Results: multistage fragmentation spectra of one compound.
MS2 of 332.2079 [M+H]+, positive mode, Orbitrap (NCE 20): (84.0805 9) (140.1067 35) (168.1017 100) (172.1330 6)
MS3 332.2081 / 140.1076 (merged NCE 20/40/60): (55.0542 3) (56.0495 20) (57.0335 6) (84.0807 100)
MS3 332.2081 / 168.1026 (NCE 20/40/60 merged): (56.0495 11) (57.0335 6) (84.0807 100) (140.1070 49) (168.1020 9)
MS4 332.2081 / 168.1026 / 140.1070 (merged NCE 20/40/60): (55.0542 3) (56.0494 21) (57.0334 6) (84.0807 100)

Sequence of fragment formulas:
C17H26N5O2+, minus C9H12N4O gives C8H14NO+
C17H26N5O2+, minus C8H12N4 gives C9H14NO2+, minus CO gives C8H14NO+
- Formula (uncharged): C17H25N5O2
- Any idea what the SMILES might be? CCC(=O)N1CCCCC1C(=O)N1CCN(c2ncccn2)CC1
